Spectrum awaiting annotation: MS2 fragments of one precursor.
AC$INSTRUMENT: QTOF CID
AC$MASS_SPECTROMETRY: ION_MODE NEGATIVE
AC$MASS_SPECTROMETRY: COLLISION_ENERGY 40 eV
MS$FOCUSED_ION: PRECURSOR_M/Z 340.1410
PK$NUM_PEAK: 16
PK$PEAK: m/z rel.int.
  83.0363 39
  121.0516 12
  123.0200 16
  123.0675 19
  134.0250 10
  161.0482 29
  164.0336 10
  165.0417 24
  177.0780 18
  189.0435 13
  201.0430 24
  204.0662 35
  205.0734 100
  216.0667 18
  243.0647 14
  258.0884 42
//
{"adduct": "[M-H]-", "formula": "C17H19N5O3", "smiles": "COc1ccc(N2CC(C(=O)Nc3nncn3C3CC3)CC2=O)cc1", "name": "N-(4-cyclopropyl-4H-1,2,4-triazol-3-yl)-1-(4-methoxyphenyl)-5-oxopyrrolidine-3-carboxamide"}
